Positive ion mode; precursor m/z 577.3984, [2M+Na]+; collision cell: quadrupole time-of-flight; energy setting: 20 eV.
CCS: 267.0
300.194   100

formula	C17H27NO2
fragments	300.194 C17H27NNaO2+
